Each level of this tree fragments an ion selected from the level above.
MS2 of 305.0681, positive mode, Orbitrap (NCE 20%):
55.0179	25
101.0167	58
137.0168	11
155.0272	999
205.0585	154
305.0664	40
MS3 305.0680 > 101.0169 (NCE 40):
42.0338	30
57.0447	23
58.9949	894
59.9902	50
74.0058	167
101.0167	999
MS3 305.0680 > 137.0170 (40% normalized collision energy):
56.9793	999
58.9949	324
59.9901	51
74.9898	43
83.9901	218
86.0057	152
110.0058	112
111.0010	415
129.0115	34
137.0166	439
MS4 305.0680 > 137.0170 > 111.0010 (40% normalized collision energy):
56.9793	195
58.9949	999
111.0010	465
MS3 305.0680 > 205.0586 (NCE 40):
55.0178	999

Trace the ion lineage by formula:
C11H12F3N4OS+ -(C8H7F3N2O)-> C3H5N2S+
C11H12F3N4OS+ -(C5H7F3N2O)-> C6H5N2S+ -(C2H2)-> C4H3N2S+
C11H12F3N4OS+ -(C3H4N2S)-> C8H8F3N2O+
1. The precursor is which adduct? [M+H]+
2. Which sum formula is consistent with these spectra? C11H11F3N4OS
3. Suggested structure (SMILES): n1ccsc1NC(=O)CCn1nc(C(F)(F)F)cc1C
4. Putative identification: 3-[5-methyl-3-(trifluoromethyl)-1H-pyrazol-1-yl]-N-(1,3-thiazol-2-yl)propanamide
